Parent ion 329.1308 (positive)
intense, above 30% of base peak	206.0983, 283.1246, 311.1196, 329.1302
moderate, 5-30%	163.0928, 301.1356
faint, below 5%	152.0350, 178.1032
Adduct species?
[M+H]+
Empirical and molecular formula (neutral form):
C18H17FN2O3
Which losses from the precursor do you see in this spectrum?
H2O (water) to 311.1196; CO (carbon monoxide) to 301.1356; CH2O2 (formic acid (or H2O + CO)) to 283.1246
What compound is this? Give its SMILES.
CC1CC(c2ccc(F)cc2)CN1C(=O)c1ccc(C(=O)O)nc1
Instrument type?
Bruker timsTOF Pro 2
Which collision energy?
20 eV
CCS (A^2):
186.1
